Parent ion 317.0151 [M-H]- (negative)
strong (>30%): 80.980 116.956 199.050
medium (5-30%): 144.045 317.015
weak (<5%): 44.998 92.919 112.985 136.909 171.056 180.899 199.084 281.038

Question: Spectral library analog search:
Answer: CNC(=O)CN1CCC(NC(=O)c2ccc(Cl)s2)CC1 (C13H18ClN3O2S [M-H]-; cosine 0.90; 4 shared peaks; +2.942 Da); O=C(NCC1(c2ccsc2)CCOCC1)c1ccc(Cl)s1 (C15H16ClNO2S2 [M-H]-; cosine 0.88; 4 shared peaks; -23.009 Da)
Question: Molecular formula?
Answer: C15H11ClN2O2S
Question: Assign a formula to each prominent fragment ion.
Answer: 199.050 C11H7N2O2-, 144.045 C9H6NO-, 116.956 C4H2ClS-, 80.980 C4HS-
Question: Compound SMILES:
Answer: O=C(NCc1ccnc(-c2ccco2)c1)c1ccc(Cl)s1
Question: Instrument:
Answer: Orbitrap ID-X
Question: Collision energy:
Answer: NCE 20/30/60 merged
